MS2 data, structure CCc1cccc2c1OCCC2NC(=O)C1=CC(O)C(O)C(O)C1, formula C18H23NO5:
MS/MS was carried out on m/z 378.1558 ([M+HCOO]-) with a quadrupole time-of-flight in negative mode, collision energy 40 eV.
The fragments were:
mz,intensity,formula
81.034,15,C5H5O-
85.029,12,C4H5O2-
93.034,9,C6H5O-
111.045,64,C6H7O2-
121.066,19,C8H9O-
146.025,34,C8H4NO2-
148.077,20,C9H10NO-
174.092,58,C11H12NO-
215.108,8,C14H15O2-
230.082,9,C13H12NO3-
258.113,32,C15H16NO3-
296.129,100,C18H18NO3-
